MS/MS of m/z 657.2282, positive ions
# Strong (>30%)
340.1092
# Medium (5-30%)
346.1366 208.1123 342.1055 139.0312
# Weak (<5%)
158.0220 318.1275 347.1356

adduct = [2M+Na]+
formula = C16H19N3O2S
fragments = 340.1092 C16H19N3NaO2S+, 158.0220 C7H5NNaO2+
rdbe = 9
smiles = Cc1csc(C2CCCN(C(=O)Cn3ccccc3=O)C2)n1
instrument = Bruker timsTOF Pro 2
collision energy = stepped 20/40/60 eV
ccs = 242.6
